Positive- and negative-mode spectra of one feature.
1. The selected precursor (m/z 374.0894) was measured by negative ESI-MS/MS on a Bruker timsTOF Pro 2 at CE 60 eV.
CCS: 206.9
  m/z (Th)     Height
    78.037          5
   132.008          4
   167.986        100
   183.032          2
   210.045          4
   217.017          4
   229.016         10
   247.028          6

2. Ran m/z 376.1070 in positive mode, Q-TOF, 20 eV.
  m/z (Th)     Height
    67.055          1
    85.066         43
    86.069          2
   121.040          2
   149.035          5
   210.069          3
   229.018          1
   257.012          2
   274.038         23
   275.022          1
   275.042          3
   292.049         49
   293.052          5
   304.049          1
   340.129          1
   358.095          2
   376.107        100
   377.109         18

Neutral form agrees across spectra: 375.0967 from 374.0894 as [M-H]-, 375.0997 from 376.1070 as [M+H]+.
Formula	C18H18ClN3O4
Fragments	from the [M+H]+ precursor, 292.049 C13H11ClN3O3+; 274.038 C13H9ClN3O2+; 210.069 C11H13ClNO+; 149.035 C7H5N2O2+; 85.066 C5H9O+
Smiles	O1CCCC1COc1ccc(Cl)cc1NC(=O)c1cccc(C(N)=O)n1
